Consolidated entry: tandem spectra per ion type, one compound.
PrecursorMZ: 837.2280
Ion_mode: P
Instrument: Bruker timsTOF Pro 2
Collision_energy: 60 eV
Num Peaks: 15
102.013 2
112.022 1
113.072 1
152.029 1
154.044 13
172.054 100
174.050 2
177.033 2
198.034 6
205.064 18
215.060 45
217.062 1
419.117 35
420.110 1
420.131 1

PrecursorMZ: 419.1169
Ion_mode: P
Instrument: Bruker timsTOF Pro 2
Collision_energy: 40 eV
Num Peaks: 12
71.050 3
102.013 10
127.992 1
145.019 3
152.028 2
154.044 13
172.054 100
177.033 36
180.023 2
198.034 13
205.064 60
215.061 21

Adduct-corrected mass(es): 418.1104 from 837.2280 as [2M+H]+; 418.1096 from 419.1169 as [M+H]+.
Q: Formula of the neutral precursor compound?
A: C17H18F4N4O2S
Q: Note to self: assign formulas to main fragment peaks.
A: from the [2M+H]+ precursor, 205.064 C10H9F4+; 172.054 C6H10N3OS+
Q: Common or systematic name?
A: 1-{2-[4-fluoro-3-(trifluoromethyl)phenyl]propan-2-yl}-3-[5-(oxolan-2-yl)-1,3,4-thiadiazol-2-yl]urea
Q: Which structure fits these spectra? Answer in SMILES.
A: CC(C)(NC(=O)Nc1nnc(C2CCCO2)s1)c1ccc(F)c(C(F)(F)F)c1
